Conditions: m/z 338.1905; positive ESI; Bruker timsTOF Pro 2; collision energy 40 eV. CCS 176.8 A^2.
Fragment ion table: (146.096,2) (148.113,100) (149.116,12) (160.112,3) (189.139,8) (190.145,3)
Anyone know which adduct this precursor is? [M+H]+. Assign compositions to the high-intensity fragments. 189.139 C12H17N2+, 148.113 C10H14N+. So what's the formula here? C17H27N3O2S. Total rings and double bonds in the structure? 6. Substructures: aniline nitrogen, sulfonamide, benzene ring, piperidine, piperazine. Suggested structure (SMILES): Cc1cccc(C)c1N1CCN(S(=O)(=O)N2CCCCC2)CC1. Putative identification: 1-(2,6-dimethylphenyl)-4-(piperidine-1-sulfonyl)piperazine.
